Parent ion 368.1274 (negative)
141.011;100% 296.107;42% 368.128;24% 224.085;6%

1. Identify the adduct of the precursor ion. [M-H]-
2. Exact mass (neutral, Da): 369.1343
3. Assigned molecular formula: C18H24ClNO5
4. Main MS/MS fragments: 296.107 C15H19ClNO3-; 224.085 C12H15ClNO-; 141.011 C7H6ClO-
5. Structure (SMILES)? c1c(Cl)ccc(OC(C)C(=O)N(CCC(=O)O)C2CCOCC2)c1C
6. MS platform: Bruker timsTOF Pro 2
7. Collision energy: 20 eV
8. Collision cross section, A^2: 190.6
